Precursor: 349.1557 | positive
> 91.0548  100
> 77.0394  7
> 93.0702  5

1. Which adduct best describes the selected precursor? [M+H]+
2. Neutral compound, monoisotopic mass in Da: 348.1474
3. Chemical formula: C21H20N2O3
4. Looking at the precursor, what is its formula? C21H21N2O3+
5. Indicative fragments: 91.0548 = benzyl/tropylium, 77.0394 = phenyl
6. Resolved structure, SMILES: O=C(NCc1ccccc1CO)c1cccn(Cc2ccccc2)c1=O
7. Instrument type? Bruker timsTOF Pro 2
8. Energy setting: 60 eV
9. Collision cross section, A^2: 184.9
